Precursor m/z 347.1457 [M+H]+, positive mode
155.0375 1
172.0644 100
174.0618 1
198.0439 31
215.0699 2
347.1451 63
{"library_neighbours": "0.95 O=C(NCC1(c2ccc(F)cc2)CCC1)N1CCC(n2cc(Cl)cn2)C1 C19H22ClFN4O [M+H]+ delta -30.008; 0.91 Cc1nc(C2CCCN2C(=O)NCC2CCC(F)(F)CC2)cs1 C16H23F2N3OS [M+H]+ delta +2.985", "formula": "C15H21ClF2N4O", "smiles": "O=C(NC1CCC(C(F)F)CC1)N1CCC(n2cc(Cl)cn2)C1", "name": "3-(4-chloro-1H-pyrazol-1-yl)-N-[4-(difluoromethyl)cyclohexyl]pyrrolidine-1-carboxamide", "instrument": "Bruker timsTOF Pro 2", "collision_energy": "20 eV", "ccs": "181.6"}
